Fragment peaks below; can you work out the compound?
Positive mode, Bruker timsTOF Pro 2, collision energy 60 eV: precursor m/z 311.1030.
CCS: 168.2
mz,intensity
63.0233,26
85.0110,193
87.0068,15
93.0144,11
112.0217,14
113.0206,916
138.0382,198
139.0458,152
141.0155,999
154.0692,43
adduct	[M+H]+
formula	C15H16F2N2OS
smiles	CC(C)c1nc(CCNC(=O)c2ccc(F)cc2F)cs1
